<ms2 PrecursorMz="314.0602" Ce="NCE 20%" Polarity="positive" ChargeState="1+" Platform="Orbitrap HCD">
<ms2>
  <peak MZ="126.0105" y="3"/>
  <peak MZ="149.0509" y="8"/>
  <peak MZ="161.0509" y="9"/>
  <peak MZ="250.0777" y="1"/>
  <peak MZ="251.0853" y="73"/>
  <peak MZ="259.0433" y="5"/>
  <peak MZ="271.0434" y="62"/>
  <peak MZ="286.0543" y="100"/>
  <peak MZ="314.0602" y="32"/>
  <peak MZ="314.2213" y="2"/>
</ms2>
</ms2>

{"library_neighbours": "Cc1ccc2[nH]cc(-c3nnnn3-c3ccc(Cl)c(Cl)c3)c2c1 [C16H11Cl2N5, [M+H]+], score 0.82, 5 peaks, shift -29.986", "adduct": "[M+H]+", "neutral_mass": "313.0531", "formula": "C15H9ClFN5", "groups": "benzene ring, indole, aryl fluoride, aryl chloride", "smiles": "Fc1ccc2[nH]cc(-c3nnnn3-c3ccc(Cl)cc3)c2c1"}
